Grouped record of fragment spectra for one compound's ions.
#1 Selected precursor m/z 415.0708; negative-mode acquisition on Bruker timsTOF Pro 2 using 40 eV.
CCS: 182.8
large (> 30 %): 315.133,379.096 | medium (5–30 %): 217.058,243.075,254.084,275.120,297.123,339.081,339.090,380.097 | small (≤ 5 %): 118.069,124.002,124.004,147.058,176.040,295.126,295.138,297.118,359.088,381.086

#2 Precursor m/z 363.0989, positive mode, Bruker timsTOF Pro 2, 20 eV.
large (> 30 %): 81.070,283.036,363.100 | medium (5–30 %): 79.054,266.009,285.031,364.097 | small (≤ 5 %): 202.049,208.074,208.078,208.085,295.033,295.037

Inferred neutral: 380.1014 from 415.0708 as [M+Cl]-; 380.1022 from 363.0989 as [M+H-H2O]+
{"formula": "C15H19F3N2O4S", "fragments": "from the [M+H-H2O]+ precursor, 283.036 C9H10F3N2O3S+, 202.049 C9H7F3NO+, 81.070 C6H9+, 79.054 C6H7+", "smiles": "O=C(NCC(F)(F)F)c1ccc(S(=O)(=O)NC2CCC(O)CC2)cc1"}
